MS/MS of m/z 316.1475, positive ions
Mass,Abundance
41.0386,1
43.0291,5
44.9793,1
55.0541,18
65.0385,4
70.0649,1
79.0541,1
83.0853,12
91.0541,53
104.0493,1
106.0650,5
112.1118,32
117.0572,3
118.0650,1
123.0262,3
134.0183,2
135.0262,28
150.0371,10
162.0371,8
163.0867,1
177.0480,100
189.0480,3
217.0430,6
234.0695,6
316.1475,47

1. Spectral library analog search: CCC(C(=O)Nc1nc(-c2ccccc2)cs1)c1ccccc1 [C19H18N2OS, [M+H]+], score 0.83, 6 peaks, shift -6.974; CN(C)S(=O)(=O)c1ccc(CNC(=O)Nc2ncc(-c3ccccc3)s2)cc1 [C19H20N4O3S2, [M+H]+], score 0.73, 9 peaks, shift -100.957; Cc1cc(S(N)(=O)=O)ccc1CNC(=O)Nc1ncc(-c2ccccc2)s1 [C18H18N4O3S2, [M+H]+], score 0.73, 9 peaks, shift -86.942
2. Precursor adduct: [M+H]+
3. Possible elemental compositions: C17H21N3OS (-1.0 ppm), C9H23ClFN7S (-1.9 ppm), C12H24F2NO4P (-2.8 ppm), C19H22ClNO (+3.9 ppm); 15 CHNOPSFCl formulas within 5 ppm
4. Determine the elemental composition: C17H21N3OS
5. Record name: 2-(cyclohexylamino)-N-(4-phenyl-1,3-thiazol-2-yl)acetamide
6. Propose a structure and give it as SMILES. O=C(CNC1CCCCC1)Nc1nc(-c2ccccc2)cs1
7. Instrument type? Orbitrap ID-X, MSn scans merged into one pseudo-MS2
8. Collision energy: stepped or merged NCE 20/30/40/60
